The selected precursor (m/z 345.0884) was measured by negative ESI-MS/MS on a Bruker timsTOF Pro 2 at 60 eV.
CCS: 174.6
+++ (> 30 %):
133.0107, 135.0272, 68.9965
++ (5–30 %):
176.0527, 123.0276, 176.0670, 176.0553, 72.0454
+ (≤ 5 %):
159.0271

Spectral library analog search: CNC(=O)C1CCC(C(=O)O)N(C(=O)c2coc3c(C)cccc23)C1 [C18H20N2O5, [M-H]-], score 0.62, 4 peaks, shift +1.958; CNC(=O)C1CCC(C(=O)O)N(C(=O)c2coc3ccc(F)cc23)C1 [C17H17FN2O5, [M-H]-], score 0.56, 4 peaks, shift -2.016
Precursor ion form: [M-H]-
Candidate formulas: C15H17F3N2O2S (-1.8 ppm), C10H23N2O7PS (-2.0 ppm), C17H18ClF3O2 (+2.7 ppm), C12H25Cl2N2O3P (-6.7 ppm), C8H11F5N8O2 (+9.1 ppm); 101 CHNOPSFCl formulas within 10 ppm
What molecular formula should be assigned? C15H17F3N2O2S
Write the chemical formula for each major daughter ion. 135.0272 C8H7S-, 133.0107 C5H3F2O2-, 68.9965 CF3-
Name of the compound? 1-[1-(1-benzothiophen-3-yl)ethyl]-3-(4,4,4-trifluoro-3-hydroxybutyl)urea
Give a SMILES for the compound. CC(NC(=O)NCCC(O)C(F)(F)F)c1csc2ccccc12
